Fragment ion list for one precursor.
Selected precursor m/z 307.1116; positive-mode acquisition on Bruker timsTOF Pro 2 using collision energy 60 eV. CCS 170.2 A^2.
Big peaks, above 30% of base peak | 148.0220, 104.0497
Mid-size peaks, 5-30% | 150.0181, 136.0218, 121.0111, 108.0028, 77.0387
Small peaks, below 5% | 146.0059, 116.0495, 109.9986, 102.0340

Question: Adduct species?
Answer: [M+H]+
Question: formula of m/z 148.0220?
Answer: C8H6NS+
Question: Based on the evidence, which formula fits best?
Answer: C15H18N2O3S
Question: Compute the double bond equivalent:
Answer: 8
Question: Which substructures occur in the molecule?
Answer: amide; benzene ring; morpholine; thiazole
Question: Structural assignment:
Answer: C(OCC(=O)N1CCOCC1C)c1nc2ccccc2s1
Question: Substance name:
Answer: 2-[(1,3-benzothiazol-2-yl)methoxy]-1-(3-methylmorpholin-4-yl)ethan-1-one
